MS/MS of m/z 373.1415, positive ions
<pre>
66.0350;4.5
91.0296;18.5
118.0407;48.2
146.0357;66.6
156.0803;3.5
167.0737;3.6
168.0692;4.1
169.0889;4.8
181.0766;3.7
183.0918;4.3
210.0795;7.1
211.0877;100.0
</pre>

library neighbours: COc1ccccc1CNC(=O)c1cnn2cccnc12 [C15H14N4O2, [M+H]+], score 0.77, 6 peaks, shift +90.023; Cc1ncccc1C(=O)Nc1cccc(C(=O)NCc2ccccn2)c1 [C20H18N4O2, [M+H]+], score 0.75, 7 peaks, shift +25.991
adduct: [M+H]+
formula: C20H16N6O2
fragments: 211.0877 C13H11N2O+; 183.0918 C12H11N2+; 181.0766 C12H9N2+; 169.0889 C12H11N+; 168.0692 C11H8N2+; 167.0737 C12H9N+; 146.0357 C7H4N3O+; 118.0407 C6H4N3+
smiles: Cc1ccc(-c2ccncc2)cc1NC(=O)c1ccnc2c(C(N)=O)cnn12
instrument: Bruker timsTOF Pro 2
collision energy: 60 eV
ccs: 198.1
